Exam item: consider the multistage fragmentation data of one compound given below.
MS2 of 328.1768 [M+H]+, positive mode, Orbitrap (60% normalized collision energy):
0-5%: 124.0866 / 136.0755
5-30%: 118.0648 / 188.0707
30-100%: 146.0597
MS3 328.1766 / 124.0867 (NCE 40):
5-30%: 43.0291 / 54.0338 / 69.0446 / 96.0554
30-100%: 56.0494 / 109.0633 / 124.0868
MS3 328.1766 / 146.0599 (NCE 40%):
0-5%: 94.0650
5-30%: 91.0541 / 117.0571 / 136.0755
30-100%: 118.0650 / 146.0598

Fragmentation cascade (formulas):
C17H22N5O2+, minus C11H12N2O2 gives C6H10N3+
C17H22N5O2+, minus C8H14N4O gives C9H8NO+
formula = C17H21N5O2
smiles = CCc1nc(C(C)NC(=O)c2ccc3c(c2)CCN3C(C)=O)n[nH]1
